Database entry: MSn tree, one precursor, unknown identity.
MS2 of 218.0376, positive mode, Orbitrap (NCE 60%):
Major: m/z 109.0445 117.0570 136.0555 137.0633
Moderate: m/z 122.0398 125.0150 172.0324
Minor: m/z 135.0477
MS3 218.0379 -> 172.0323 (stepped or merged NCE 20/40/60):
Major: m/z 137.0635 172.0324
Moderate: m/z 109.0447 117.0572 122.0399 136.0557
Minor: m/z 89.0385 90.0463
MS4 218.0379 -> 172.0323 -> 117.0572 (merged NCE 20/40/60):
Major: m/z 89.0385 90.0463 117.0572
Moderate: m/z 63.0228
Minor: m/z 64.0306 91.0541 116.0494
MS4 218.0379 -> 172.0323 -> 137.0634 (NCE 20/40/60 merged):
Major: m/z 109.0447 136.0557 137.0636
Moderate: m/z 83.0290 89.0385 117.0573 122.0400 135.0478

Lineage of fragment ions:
C9H10ClFNO2+ -(CH2O2)-> C8H8ClFN+ -(ClFH)-> C8H7N+
C9H10ClFNO2+ -(CH2O2)-> C8H8ClFN+ -(Cl)-> C8H8FN+
adduct	[M+H]+
formula	C9H9ClFNO2
name	2-CHLORO-6-FLUORO-DL-PHENYLALANINE
smiles	NC(Cc1c(F)cccc1Cl)C(=O)O
